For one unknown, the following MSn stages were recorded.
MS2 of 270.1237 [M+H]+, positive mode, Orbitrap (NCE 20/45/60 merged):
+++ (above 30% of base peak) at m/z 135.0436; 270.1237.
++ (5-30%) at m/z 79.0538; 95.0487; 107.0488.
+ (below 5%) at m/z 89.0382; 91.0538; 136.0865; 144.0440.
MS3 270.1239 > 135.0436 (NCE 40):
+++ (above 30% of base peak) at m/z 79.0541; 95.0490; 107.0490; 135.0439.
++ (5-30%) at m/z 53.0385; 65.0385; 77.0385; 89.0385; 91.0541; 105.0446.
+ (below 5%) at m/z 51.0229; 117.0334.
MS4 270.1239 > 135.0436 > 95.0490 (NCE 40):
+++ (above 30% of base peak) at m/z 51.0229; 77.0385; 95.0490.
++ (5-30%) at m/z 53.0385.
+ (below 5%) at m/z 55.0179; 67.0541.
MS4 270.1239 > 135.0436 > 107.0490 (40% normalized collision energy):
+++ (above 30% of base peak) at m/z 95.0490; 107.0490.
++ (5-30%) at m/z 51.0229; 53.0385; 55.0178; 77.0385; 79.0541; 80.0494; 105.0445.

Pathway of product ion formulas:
C15H16N3O2+ -(C7H9N3)-> C8H7O2+ -(C2O)-> C6H7O+
C15H16N3O2+ -(C7H9N3)-> C8H7O2+ -(CO)-> C7H7O+
Question: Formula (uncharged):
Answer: C15H15N3O2
Question: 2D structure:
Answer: O=C(O)c1cccc(CNc2ncnc3c2CCC3)c1
